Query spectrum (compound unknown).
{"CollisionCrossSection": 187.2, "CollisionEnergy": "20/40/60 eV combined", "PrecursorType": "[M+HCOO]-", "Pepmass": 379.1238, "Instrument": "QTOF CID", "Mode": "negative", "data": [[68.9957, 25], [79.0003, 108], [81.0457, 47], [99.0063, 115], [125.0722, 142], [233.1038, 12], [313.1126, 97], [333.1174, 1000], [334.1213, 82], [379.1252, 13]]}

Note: [M+HCOO]- assumed; M = 379.1238 - 44.9982 = 334.1256 Da.
Accurate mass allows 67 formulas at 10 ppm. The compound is C13H17F3N4O3 (+1.0 ppm, 6 rings plus double bonds).
Which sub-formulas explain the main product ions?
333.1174 C13H16F3N4O3-, loss of formic acid from the adduct (CH2O2)
125.0722 C6H9N2O-, loss of C8H9F3N2O4
99.0063 C2H2F3O-, loss of C12H16N4O4
81.0457 C4H5N2-, loss of C10H13F3N2O5
79.0003 C2HF2O-, loss of C12H17FN4O4
Putative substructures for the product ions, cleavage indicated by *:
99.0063 *OCC(F)(F)F
81.0457 *c1cnn(C)c1
Matched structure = 2,2,2-trifluoroethyl 4-(1-methyl-1H-pyrazole-4-amido)piperidine-1-carboxylate, C13H17F3N4O3, Cn1cc(C(=O)NC2CCN(C(=O)OCC(F)(F)F)CC2)cn1
